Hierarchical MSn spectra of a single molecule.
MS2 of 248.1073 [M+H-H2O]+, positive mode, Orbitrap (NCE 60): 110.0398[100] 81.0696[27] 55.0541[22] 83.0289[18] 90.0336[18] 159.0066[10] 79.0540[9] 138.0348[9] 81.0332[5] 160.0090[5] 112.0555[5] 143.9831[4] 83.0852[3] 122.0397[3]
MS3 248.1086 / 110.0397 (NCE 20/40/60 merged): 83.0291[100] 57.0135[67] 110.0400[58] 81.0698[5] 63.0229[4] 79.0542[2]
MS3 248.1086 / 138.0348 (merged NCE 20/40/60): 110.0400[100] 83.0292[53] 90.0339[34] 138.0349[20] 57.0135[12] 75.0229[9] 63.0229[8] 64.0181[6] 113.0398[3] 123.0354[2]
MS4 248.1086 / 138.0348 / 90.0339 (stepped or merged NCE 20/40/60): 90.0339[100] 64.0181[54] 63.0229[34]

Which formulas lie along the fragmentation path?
C14H15FNO2+, minus C8H10O2 gives C6H5FN+
C14H15FNO2+, minus C7H10O gives C7H5FNO+, minus CHFO gives C6H4N+
formula: C14H16FNO3
smiles: O=C(O)C1CCCCC1C(=O)Nc1ccccc1F
name: 2-[(2-fluorophenyl)carbamoyl]cyclohexane-1-carboxylic acid
